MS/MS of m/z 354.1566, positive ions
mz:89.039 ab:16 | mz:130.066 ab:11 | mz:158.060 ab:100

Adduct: [M+H]+
Candidate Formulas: C18H19N5O3 (+1.5 ppm), C14H24FNO8 (+2.1 ppm), C23H19N3O (-9.9 ppm); 53 CHNOPSFCl formulas within 10 ppm
Formula: C18H19N5O3
Precursor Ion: C18H20N5O3+
Fragments: 158.060 C10H8NO+, 130.066 C9H8N+
Smiles: Cn1c(C(=O)N2CC3COCC3(c3nnc(N)o3)C2)cc2ccccc21
Instrument: Bruker timsTOF Pro 2
Collision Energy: stepped 20/40/60 eV
Ccs: 250.4
